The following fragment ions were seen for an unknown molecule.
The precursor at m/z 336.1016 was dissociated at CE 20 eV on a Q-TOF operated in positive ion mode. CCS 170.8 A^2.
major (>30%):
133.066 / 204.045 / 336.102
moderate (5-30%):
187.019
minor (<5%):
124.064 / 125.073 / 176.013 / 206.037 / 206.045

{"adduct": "[M+H]+", "formula": "C15H17N3O4S", "smiles": "O=S(=O)(NC1CCc2c(O)cccc21)c1cnn2c1OCCC2"}
